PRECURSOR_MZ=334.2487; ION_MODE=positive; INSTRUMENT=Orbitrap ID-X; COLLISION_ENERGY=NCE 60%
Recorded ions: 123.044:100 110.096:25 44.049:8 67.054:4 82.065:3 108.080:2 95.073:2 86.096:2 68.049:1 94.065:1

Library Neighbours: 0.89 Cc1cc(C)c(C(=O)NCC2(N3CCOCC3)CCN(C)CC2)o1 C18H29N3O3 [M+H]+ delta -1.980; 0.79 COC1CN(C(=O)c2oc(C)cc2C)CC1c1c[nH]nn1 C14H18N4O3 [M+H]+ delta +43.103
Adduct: [M+H]+
Candidate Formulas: C19H31N3O2 (-0.6 ppm), C12H31N9S (-2.7 ppm), C12H28FN9O (+4.0 ppm); 5 CHNOPSFCl formulas within 5 ppm
Formula: C19H31N3O2
Smiles: Cc1cc(C)c(C(=O)NCC2(N3CCCCC3)CCN(C)CC2)o1
